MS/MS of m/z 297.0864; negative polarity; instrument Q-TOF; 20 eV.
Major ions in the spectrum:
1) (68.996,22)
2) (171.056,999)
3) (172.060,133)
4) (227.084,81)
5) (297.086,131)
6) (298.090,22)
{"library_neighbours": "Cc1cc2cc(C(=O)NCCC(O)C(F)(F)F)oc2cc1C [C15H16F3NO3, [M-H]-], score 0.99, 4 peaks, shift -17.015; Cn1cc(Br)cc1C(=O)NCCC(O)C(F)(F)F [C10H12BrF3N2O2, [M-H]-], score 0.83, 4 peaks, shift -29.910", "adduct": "[M-H]-", "formula": "C14H13F3N2O2", "precursor_ion": "C14H12F3N2O2-", "name": "N-(4,4,4-trifluoro-3-hydroxybutyl)quinoline-4-carboxamide", "smiles": "O=C(NCCC(O)C(F)(F)F)c1ccnc2ccccc12"}
